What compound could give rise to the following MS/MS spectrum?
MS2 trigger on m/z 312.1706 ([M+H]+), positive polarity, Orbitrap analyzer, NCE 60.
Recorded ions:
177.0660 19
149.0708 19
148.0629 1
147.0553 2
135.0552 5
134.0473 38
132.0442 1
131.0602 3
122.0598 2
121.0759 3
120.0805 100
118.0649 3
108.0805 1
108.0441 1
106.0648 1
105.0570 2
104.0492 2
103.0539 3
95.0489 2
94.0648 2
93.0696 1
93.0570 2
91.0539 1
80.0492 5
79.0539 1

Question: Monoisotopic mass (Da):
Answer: 311.1634
Question: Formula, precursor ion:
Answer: C18H22N3O2+
Question: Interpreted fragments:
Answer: 177.0660 C9H9N2O2+; 149.0708 C8H9N2O+; 135.0552 C7H7N2O+; 134.0473 C7H6N2O+; 121.0759 C7H9N2+; 120.0805 C8H10N+; 118.0649 C8H8N+; 80.0492 C5H6N+
Question: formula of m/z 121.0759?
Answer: C7H9N2+
Question: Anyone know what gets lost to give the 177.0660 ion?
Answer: C9H13N
Question: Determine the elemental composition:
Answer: C18H21N3O2
Question: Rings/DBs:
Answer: 10
Question: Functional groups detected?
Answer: lactam; aniline nitrogen; benzene ring
Question: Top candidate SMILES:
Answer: c1(NCCCN(C)c2ccccc2)cccc2c1NC(=O)CO2
